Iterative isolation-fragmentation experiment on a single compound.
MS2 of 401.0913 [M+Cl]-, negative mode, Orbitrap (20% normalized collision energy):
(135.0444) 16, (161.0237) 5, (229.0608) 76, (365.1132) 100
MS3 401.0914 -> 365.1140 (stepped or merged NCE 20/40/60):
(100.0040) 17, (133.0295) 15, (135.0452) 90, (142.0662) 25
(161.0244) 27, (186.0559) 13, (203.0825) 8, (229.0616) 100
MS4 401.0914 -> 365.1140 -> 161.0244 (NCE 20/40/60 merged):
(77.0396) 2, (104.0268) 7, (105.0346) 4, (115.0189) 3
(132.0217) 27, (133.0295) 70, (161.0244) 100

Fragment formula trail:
C20H18ClN2O5- -(ClH)-> C20H17N2O5- -(C11H12N2O2)-> C9H5O3-
{"formula": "C20H18N2O5", "class": "Organic acids and derivatives / Carboxylic acids and derivatives", "name": "N-Caffeoyltryptophan", "smiles": "O=C(C=Cc1ccc(O)c(O)c1)NC(Cc1c[nH]c2ccccc12)C(=O)O"}
